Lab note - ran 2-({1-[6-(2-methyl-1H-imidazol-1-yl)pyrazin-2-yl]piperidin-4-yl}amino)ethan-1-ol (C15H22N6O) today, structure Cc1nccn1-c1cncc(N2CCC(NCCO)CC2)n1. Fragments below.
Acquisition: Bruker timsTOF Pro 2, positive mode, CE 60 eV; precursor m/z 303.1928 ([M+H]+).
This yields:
188.094 100
120.057 48
159.068 47
132.056 39
122.073 35
121.077 33
81.046 32
83.061 32
147.069 30
108.056 25
107.061 24
95.061 24
93.046 23
214.111 19
242.141 19
84.082 17
80.050 16
161.083 15
105.046 15
106.041 14
Ion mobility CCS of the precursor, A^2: 180.9
